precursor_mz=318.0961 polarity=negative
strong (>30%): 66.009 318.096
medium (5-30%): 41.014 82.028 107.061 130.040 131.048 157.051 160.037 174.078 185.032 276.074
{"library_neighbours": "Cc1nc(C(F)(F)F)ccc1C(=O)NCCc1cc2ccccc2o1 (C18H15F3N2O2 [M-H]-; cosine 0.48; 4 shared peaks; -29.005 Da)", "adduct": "[M-H]-", "candidate_formulas": "C17H18FNO2S (-2.7 ppm), C15H12F3N5 (-3.5 ppm), C10H18FN7S2 (-4.8 ppm); 29 CHNOPSFCl formulas within 5 ppm", "formula": "C15H12F3N5", "fragments": "174.078 C8H8N5-, 131.048 C7H5N3-, 130.040 C7H4N3-", "rdbe": "11", "groups": "aniline nitrogen, benzene ring, pyrimidine, trifluoromethyl", "smiles": "c1(Nc2cccc(C(F)(F)F)c2)c2c(nc3ncnn13)CCC2", "instrument": "Orbitrap ID-X", "collision_energy": "NCE 60%"}
